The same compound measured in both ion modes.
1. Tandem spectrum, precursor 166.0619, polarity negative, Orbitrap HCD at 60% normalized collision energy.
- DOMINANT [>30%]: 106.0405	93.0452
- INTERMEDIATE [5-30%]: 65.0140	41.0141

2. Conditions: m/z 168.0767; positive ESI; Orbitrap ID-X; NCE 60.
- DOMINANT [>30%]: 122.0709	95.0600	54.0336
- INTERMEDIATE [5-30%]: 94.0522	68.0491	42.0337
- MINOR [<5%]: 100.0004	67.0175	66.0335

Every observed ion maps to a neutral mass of 167.0692 from 166.0619 as [M-H]-; 167.0694 from 168.0767 as [M+H]+.
1. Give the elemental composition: C7H9N3O2
2. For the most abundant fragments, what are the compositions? from the [M-H]- precursor, 106.0405 C5H4N3-, 93.0452 C5H5N2-
3. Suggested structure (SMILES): Cc1cc(NCC(=O)O)ncn1
